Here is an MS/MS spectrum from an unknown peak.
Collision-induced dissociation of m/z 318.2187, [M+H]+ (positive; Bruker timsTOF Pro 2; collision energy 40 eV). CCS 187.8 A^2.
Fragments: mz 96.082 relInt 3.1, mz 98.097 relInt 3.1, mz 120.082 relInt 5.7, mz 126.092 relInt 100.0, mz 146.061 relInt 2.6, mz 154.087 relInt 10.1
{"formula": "C18H27N3O2", "name": "N-{4-[2-(dimethylamino)ethyl]phenyl}-1-(morpholin-4-yl)cyclopropane-1-carboxamide", "smiles": "CN(C)CCc1ccc(NC(=O)C2(N3CCOCC3)CC2)cc1"}
